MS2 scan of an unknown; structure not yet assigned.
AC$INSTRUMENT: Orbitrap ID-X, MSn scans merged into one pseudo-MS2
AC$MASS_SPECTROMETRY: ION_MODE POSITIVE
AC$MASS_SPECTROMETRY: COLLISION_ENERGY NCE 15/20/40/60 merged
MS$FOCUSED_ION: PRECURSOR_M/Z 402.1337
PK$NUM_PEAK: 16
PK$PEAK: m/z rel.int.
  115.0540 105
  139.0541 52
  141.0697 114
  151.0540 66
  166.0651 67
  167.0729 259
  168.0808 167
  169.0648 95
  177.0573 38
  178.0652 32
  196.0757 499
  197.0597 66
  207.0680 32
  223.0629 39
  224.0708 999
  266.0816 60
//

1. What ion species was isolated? [M+H]+
2. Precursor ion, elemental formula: C24H20NO5+
3. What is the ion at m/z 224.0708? C14H10NO2+
4. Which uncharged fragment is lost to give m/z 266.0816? C8H8O2
5. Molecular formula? C24H19NO5
6. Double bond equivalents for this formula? 16
7. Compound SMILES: O(C(C)=O)c1ccc(C2(c3ccc(OC(C)=O)cc3)C(=O)Nc3ccccc32)cc1
8. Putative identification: Oxyphenisatin acetate
